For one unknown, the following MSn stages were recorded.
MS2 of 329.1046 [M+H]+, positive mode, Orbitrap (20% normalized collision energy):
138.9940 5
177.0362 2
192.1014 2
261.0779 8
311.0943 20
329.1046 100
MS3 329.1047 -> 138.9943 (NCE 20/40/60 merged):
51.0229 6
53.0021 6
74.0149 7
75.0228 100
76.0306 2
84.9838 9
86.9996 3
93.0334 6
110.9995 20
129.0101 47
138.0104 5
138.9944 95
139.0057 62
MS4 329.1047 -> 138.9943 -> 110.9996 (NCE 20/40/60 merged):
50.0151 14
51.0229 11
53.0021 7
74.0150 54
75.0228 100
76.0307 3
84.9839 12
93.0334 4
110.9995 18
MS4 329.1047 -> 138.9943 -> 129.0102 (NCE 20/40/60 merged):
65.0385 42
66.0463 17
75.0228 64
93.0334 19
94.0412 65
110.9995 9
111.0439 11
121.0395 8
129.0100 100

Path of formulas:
C18H18ClN2O2+ -(C11H14N2O)-> C7H4ClO+ -(CO)-> C6H4Cl+
Question: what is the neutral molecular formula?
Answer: C18H17ClN2O2
Question: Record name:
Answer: 3-chloro-N-{3-[(cyclopropylcarbonyl)amino]-2-methylphenyl}benzamide
Question: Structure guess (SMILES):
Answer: Cc1c(NC(=O)c2cccc(Cl)c2)cccc1NC(=O)C1CC1
